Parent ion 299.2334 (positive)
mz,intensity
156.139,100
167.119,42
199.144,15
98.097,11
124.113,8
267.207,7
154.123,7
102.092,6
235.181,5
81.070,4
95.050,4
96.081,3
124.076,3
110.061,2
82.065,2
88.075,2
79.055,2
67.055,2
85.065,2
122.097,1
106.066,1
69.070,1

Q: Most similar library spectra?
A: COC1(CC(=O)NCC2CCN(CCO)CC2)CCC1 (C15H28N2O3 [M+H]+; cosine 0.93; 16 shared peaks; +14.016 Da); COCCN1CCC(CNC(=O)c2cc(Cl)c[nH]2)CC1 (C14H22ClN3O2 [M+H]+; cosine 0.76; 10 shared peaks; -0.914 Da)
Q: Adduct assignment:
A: [M+H]+
Q: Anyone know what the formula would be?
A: C16H30N2O3
Q: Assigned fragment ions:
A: 267.207 C15H27N2O2+, 199.144 C10H19N2O2+, 167.119 C9H15N2O+, 156.139 C9H18NO+, 154.123 C9H16NO+, 124.113 C8H14N+, 102.092 C5H12NO+, 98.097 C6H12N+
Q: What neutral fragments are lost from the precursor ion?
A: CH4O (methanol) to 267.207
Q: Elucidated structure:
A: COCCN1CCC(CNC(=O)CC2(OC)CCC2)CC1
Q: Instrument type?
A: Bruker timsTOF Pro 2
Q: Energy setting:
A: 40 eV
Q: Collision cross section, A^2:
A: 172.7
